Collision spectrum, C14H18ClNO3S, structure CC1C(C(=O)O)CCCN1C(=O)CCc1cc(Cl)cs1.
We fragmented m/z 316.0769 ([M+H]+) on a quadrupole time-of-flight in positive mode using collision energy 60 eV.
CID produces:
130.9724 999
98.0972 317
126.0923 109
87.0004 42
110.0192 40
82.0654 37
94.9956 33
78.9405 24
109.0118 23
144.9889 21
CCS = 162.4
